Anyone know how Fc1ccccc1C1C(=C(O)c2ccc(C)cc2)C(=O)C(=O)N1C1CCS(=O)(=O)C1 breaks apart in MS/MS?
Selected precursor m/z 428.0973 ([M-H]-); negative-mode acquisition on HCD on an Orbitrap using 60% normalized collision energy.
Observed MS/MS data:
75.024 [0.17] [C6H3-]  95.030 [1.00] [C6H4F-]  115.055 [0.07] [C9H7-]  143.050 [0.16] [C10H7O-]  148.032 [0.06]  191.086 [0.06] [C15H11-]  211.092 [0.09] [C15H12F-]  219.081 [0.09] [C16H11O-]
